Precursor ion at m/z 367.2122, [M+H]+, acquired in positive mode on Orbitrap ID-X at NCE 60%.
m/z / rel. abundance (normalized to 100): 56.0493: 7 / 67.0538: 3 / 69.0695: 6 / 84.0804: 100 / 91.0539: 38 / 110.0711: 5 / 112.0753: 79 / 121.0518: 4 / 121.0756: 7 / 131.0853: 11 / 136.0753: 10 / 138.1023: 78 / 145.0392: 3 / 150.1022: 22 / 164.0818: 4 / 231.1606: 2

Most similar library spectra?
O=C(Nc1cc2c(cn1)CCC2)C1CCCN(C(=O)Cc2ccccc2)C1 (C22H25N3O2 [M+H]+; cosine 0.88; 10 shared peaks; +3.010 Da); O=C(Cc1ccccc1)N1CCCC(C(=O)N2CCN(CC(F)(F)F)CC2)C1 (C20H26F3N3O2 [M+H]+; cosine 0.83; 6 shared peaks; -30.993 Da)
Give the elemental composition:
C21H26N4O2
Annotate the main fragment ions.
138.1023 C7H12N3+, 112.0753 C6H10NO+, 84.0804 C5H10N+
Any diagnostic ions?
91.0539 = benzyl/tropylium, 84.0804 = tetrahydropyridinium (piperidine type)
Which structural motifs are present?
amide; benzene ring; piperidine; pyrazole
2D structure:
Cn1nc2c(c1NC(=O)C1CCCN(C(=O)Cc3ccccc3)C1)CCC2
